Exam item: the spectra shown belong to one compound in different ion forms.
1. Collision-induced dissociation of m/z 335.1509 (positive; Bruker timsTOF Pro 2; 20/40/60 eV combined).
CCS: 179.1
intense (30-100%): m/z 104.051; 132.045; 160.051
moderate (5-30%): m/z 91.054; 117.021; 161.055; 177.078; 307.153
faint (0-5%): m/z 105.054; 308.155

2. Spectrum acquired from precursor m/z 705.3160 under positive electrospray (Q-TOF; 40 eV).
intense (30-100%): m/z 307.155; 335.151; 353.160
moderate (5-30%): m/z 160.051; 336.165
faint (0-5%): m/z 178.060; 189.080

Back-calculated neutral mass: 352.1542 from 335.1509 as [M+H-H2O]+, 352.1544 from 705.3160 as [2M+H]+.
{"formula": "C19H20N4O3", "fragments": "from the [2M+H]+ precursor, 353.160 C19H21N4O3+; 335.151 C19H19N4O2+; 307.155 C18H19N4O+; 160.051 C8H6N3O+", "smiles": "CCC(CNC(=O)c1ccc2c(c1)nnn2C)(C(=O)O)c1ccccc1"}
